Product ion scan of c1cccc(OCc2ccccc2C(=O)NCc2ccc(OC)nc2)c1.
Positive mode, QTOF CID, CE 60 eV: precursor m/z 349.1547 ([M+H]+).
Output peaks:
big peaks (> 30 %)	137.072 [C7H9N2O+] 122.060 [C7H8NO+] 119.050 [C8H7O+] 91.054 [C7H7+]
mid-size peaks (5–30 %)	183.068 165.069 [C13H9+] 122.048 [C6H6N2O+] 108.045 [C6H6NO+] 105.045 [C6H5N2+] 94.065 [C6H8N+] 78.034 [C5H4N+]
small peaks (≤ 5 %)	198.093 [C13H12NO+]
CCS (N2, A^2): 177.5
